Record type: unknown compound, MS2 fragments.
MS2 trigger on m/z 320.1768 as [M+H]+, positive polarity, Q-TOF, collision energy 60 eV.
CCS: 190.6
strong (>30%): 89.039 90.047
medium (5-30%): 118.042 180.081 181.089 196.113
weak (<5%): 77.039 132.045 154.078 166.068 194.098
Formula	C20H21N3O
Name	4-[(3,5-dimethyl-1H-pyrazol-1-yl)methyl]-N-(3-methylphenyl)benzamide
Smiles	Cc1cc(C)n(Cc2ccc(C(=O)Nc3cccc(C)c3)cc2)n1
